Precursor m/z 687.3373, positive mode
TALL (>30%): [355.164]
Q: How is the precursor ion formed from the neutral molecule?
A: [2M+Na]+
Q: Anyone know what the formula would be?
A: C18H24N2O4
Q: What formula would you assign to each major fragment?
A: 355.164 C18H24N2NaO4+
Q: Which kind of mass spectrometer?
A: Bruker timsTOF Pro 2
Q: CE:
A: stepped 20/40/60 eV
Q: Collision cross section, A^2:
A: 258.6
